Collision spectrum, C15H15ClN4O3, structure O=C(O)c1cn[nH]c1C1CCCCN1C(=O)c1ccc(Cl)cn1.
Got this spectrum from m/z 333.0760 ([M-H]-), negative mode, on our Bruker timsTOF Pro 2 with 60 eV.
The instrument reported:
80.038 28 C4H4N2-
91.028 33
94.029 7
106.053 100
223.002 2
